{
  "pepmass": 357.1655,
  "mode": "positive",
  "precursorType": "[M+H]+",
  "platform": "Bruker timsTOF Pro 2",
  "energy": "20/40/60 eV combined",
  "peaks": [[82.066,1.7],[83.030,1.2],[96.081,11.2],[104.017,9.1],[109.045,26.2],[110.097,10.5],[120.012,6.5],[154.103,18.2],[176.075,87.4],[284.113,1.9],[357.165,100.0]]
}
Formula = C17H25FN2O3S
Smiles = CCN(Cc1cccc(F)c1)C(=O)CN1CCS(=O)(=O)CC1(C)C
